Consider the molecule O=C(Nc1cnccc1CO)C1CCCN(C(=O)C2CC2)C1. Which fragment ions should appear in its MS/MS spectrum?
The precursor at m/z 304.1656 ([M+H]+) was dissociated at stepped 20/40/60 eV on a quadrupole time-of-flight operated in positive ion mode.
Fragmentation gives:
84.0815 = 38 [C5H10N+] / 107.0609 = 10 [C6H7N2+] / 112.0765 = 30 [C6H10NO+] / 125.0717 = 22 [C6H9N2O+] / 152.1077 = 22 [C9H14NO+] / 175.0872 = 4 [C10H11N2O+] / 180.1024 = 46 [C10H14NO2+] / 198.1131 = 4 / 201.1028 = 8 [C12H13N2O+] / 218.1292 = 6 [C12H16N3O+] / 236.1401 = 9 [C12H18N3O2+] / 286.1552 = 33 [C16H20N3O2+] / 304.1660 = 100 [C16H22N3O3+]
Ion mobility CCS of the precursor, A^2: 170.9
